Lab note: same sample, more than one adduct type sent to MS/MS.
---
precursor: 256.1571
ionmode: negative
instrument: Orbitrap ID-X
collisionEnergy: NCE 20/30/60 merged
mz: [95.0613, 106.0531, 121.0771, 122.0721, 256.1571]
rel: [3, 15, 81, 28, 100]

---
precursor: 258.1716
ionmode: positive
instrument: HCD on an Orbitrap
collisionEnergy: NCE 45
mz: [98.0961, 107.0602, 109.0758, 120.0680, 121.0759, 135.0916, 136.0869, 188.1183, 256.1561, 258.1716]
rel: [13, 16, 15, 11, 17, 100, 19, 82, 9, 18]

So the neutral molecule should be 257.1644 from 256.1571 as [M-H]-; 257.1643 from 258.1716 as [M+H]+.
{"formula": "C14H19N5", "fragments": "from the [M-H]- precursor, 122.0721 C6H8N3-, 121.0771 C7H9N2-, 106.0531 C6H6N2-, 95.0613 C5H7N2-", "smiles": "Cc1cnc(C)c(N2CCC(c3ncc[nH]3)CC2)n1"}
